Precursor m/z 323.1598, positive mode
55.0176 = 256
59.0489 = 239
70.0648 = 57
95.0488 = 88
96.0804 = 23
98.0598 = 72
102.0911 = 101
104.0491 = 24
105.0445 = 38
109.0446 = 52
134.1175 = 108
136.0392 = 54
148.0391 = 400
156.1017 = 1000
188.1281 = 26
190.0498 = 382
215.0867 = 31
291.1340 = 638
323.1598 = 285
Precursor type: [M+H]+. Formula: C16H22N2O5. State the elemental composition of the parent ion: C16H23N2O5+. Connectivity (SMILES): COCCN(CCOC)C(=O)CCn1c(=O)oc2ccccc21. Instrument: Orbitrap ID-X. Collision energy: NCE 15/20/30/60 merged.
